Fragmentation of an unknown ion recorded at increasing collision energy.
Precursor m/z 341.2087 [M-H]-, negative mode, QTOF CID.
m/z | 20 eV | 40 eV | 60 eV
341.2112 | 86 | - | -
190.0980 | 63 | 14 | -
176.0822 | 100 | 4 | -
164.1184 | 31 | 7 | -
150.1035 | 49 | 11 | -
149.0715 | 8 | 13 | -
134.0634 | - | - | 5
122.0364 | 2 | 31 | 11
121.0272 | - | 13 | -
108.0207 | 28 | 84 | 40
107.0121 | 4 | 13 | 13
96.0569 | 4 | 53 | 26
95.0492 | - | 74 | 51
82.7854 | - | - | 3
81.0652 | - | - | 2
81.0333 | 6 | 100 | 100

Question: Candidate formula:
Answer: C18H26N6O
Question: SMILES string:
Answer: C1CC1C(C)n1cc(NC(=O)Nc2cnn(C3CCCC3)c2C)cn1
